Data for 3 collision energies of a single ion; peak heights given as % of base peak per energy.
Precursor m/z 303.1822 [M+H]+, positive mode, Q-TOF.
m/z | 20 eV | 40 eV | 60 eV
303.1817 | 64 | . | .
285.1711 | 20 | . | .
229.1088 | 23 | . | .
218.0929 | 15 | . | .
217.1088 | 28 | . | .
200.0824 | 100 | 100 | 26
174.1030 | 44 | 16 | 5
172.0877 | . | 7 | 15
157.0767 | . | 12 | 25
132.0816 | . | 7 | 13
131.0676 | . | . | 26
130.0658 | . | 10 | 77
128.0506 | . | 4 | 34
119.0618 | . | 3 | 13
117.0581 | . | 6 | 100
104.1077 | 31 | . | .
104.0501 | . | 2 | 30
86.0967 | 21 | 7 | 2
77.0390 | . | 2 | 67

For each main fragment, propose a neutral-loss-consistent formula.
285.1711 C16H21N4O+, 229.1088 C12H13N4O+, 217.1088 C11H13N4O+, 200.0824 C11H10N3O+, 174.1030 C10H12N3+, 172.0877 C10H10N3+, 157.0767 C10H9N2+, 128.0506 C9H6N+
What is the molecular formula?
C16H22N4O2
Molecular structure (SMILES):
Cc1cn(-c2ccccc2)nc1NC(=O)NCC(O)C(C)C
